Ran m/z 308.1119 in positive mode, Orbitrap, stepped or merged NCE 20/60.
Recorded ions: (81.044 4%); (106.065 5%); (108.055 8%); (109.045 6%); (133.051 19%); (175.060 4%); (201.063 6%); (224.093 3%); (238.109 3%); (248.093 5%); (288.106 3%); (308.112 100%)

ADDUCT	[M+H]+
NEUTRAL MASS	307.1045
FRAGMENTS	248.093 C14H10N5+, 133.051 C6H5N4+, 106.065 C7H8N+
FORMULA	C14H12F3N5
RDBE	10
GROUPS	aniline nitrogen; benzene ring; pyrazole; pyrimidine; trifluoromethyl
SMILES	Cn1ncc2c(Nc3cccc(CC(F)(F)F)c3)ncnc21
